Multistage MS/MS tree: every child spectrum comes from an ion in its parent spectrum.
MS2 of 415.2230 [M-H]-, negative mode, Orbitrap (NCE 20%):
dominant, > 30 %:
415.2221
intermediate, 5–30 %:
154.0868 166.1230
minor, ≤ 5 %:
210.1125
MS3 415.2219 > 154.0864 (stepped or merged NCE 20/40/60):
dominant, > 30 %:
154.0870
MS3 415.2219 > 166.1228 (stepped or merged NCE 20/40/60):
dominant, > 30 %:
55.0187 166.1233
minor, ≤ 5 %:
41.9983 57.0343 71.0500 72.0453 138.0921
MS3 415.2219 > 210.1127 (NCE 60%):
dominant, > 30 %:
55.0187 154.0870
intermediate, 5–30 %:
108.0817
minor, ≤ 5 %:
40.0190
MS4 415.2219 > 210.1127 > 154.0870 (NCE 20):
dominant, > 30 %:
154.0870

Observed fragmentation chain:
C23H31N2O5- -(C15H19NO3)-> C8H12NO2-
C23H31N2O5- -(C13H15NO4)-> C10H16NO-
C23H31N2O5- -(C12H15NO2)-> C11H16NO3- -(C3H4O)-> C8H12NO2-
1. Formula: C23H32N2O5
2. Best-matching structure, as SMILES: CCOC(=O)C(CCc1ccccc1)NC(C)C(=O)N1C(C(=O)O)CC2CCCC21
3. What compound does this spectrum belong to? Ramipril (Altace)
